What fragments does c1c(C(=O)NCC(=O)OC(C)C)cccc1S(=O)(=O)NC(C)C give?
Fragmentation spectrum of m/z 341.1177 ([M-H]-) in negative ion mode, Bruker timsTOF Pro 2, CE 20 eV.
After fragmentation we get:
ABUNDANT, > 30 % at m/z 281.0612, 341.1191.
LESS ABUNDANT, 5–30 % at m/z 237.0709, 255.0812, 299.0716.
LOW ABUNDANCE, ≤ 5 % at m/z 198.0598, 253.0656.
Collision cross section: 180.1
